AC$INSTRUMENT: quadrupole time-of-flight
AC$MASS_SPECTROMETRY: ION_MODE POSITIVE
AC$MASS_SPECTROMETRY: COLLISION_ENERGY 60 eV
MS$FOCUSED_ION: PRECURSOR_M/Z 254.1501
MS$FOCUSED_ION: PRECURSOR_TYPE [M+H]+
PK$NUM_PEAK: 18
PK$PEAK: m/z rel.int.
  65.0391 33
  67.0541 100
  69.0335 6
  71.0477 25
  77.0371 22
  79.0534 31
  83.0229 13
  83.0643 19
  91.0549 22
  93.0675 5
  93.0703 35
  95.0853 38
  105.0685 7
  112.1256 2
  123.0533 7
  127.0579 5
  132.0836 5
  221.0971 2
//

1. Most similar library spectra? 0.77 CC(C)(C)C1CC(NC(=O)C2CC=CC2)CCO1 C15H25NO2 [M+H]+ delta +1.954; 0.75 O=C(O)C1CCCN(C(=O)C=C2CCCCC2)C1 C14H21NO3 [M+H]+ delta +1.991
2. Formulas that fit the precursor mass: C12H19N3O3 (+0.7 ppm), C10H21F2N3S (+1.6 ppm), C9H20FN3O4 (-3.8 ppm), C7H20ClN7O (+4.1 ppm), C12H22ClF2N (+7.7 ppm); 8 CHNOPSFCl formulas within 10 ppm
3. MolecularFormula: C12H19N3O3
4. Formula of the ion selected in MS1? C12H20N3O3+
5. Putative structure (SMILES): CCC1OCCCC1C(=O)NCc1nc(C)no1
